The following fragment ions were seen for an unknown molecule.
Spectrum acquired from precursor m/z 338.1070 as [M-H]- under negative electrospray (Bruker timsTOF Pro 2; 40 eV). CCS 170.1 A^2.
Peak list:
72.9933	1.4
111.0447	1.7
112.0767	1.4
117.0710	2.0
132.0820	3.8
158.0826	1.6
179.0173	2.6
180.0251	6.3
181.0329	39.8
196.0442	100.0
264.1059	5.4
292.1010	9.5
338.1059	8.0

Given [M-H]-, one obtains M = 338.1070 + 1.0073 = 339.1143 Da.
Mass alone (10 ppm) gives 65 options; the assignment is C16H21NO5S, error +0.7 ppm, RDBE 7.
Fragment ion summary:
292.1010 C15H18NO3S-, loss of formic acid (or H2O + CO) (CH2O2)
264.1059 C14H18NO2S-, loss of C2H2O3
196.0442 C9H10NO2S-, loss of C7H10O3
181.0329 C9H9O2S-, loss of C7H11NO3
180.0251 C9H8O2S-, loss of C7H12NO3
Bond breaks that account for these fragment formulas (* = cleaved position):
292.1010 *C(O)C1CCN(S(=O)(=O)c2ccc3c(c2)CCC3)CC1
264.1059 *C1CCN(S(=O)(=O)c2ccc3c(c2)CCC3)CC1
196.0442 *N(*)S(=O)(=O)c1ccc2c(c1)CCC2
181.0329 *S(=O)(=O)c1ccc2c(c1)CCC2
This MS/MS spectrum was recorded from O=C(O)C(O)C1CCN(S(=O)(=O)c2ccc3c(c2)CCC3)CC1, which has the formula C16H21NO5S.
